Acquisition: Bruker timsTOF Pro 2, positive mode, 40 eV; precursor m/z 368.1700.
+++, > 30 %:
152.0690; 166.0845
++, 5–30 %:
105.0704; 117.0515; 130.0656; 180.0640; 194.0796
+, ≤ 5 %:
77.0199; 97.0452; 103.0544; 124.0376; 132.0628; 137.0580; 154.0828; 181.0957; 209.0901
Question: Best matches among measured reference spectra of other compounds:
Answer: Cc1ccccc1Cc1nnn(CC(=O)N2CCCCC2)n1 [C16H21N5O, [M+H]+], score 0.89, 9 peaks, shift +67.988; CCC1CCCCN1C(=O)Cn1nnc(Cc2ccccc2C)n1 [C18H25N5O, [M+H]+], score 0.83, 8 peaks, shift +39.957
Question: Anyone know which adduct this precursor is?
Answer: [M+H]+
Question: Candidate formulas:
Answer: C19H24ClF2N3 (+0.1 ppm), C9H22ClF4N9 (+1.2 ppm), C17H20F3N5O (+2.0 ppm), C13H26ClF4N3O2 (-6.1 ppm); 59 CHNOPSFCl formulas within 10 ppm
Question: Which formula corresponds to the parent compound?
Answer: C17H20F3N5O
Question: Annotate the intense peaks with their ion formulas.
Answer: 194.0796 C8H11F3NO+; 180.0640 C7H9F3NO+; 166.0845 C7H11F3N+; 152.0690 C6H9F3N+; 137.0580 C6H8F3+; 117.0515 C6H7F2+; 105.0704 C8H9+; 97.0452 C6H6F+
Question: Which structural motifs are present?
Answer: amide, benzene ring, piperidine, trifluoromethyl
Question: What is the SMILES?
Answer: Cc1ccc(Cc2nnn(CC(=O)N3CCCC(C(F)(F)F)C3)n2)cc1
Question: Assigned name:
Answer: 2-{5-[(4-methylphenyl)methyl]-2H-1,2,3,4-tetrazol-2-yl}-1-[3-(trifluoromethyl)piperidin-1-yl]ethan-1-one
